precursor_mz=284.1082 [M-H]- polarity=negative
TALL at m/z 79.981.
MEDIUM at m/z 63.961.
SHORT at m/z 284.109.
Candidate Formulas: C9H20FN3O4S (-1.3 ppm), C12H19N3O3S (+2.7 ppm), C9H18ClF2N5O (-4.6 ppm); 28 CHNOPSFCl formulas within 10 ppm
Formula: C12H19N3O3S
Smiles: CC(C)N(C)C(=O)c1ccc(CNS(N)(=O)=O)cc1
Instrument: Bruker timsTOF Pro 2
Collision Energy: 20/40/60 eV combined
